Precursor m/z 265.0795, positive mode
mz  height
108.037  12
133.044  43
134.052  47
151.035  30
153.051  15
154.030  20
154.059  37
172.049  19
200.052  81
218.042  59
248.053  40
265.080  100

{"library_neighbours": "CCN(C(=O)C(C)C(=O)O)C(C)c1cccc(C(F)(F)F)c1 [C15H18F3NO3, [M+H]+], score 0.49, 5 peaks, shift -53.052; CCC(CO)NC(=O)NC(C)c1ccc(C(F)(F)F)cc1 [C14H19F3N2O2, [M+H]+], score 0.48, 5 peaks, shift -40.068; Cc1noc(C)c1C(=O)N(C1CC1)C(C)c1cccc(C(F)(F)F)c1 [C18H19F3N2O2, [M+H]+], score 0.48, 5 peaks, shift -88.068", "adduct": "[M+H]+", "candidate_formulas": "C10H11F3N2O3 (+0.2 ppm), C7H16Cl2F2N4 (+0.8 ppm), C11H15F2O3P (-1.8 ppm), C6H10F2N8S (+1.9 ppm), C14H14FO2P (+2.6 ppm); 15 CHNOPSFCl formulas within 5 ppm", "formula": "C10H11F3N2O3", "neutral_losses": "H3N (ammonia) to 248.053", "groups": "alcohol, primary amine, nitro, benzene ring, aryl fluoride", "smiles": "CC(N)(c1cc([N+](=O)[O-])ccc1F)C(F)(F)CO", "instrument": "Orbitrap ID-X", "collision_energy": "stepped or merged NCE 20/30/60"}
